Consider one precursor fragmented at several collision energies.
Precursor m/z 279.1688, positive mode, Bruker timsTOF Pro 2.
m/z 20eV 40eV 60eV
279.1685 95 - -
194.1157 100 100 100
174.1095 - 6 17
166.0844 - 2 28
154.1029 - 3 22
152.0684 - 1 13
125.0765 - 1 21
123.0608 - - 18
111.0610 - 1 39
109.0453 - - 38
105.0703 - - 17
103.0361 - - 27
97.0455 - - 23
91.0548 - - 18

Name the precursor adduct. [M+H]+. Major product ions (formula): 194.1157 C9H15F3N+, 174.1095 C9H14F2N+, 166.0844 C7H11F3N+, 154.1029 C9H13FN+, 152.0684 C6H9F3N+, 125.0765 C8H10F+, 105.0703 C8H9+, 103.0361 C5H5F2+. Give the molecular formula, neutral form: C13H21F3N2O. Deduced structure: CC1(C)CN(CC(=O)NC2CC2)CCC1C(F)(F)F.
